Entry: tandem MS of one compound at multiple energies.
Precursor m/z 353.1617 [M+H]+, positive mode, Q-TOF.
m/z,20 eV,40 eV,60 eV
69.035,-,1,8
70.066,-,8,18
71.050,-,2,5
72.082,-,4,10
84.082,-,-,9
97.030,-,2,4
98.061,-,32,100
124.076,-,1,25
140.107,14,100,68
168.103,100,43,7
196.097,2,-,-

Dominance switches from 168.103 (C9H14NO2+) to 98.061 (C5H8NO+) across the collision energy range.
{"fragments": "168.103 C9H14NO2+; 140.107 C8H14NO+; 124.076 C7H10NO+; 98.061 C5H8NO+; 70.066 C4H8N+", "formula": "C19H20N4O3", "smiles": "O=C(C1CCC(c2nc(-c3cc4ccccc4[nH]3)no2)O1)N1CCCC1"}
